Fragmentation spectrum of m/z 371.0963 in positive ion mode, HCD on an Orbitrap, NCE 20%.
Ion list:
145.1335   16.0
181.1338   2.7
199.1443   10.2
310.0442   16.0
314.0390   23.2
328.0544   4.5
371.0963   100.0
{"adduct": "[M+H]+", "neutral_mass": "370.0892", "formula": "C16H23BrN2O3", "fragments": "328.0544 C14H19BrNO3+, 314.0390 C13H17BrNO3+, 310.0442 C14H17BrNO2+, 199.1443 C10H19N2O2+, 145.1335 C7H17N2O+", "groups": "amide; alcohol; tertiary amine; benzene ring; piperazine; aryl bromide", "smiles": "CC1CN(C(=O)CCOc2ccccc2Br)CCN1CCO"}
